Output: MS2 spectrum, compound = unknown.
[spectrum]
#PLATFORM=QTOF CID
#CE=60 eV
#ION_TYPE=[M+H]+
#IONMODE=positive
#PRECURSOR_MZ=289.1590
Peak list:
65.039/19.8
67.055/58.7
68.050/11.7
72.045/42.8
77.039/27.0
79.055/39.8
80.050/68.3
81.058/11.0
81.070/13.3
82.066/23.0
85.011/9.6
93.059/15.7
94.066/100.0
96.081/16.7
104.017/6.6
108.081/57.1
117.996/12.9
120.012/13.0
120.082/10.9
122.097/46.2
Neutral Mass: 288.1508
Precursor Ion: C13H25N2O3S+
Fragments: 122.097 C8H12N+, 108.081 C7H10N+, 94.066 C6H8N+, 80.050 C5H6N+, 67.055 C5H7+
Formula: C13H24N2O3S
Rdbe: 3
Groups: amide, tertiary amine
Smiles: C(C(=O)NC(C)(C)C)N1CCS(=O)(=O)CC1C1CC1
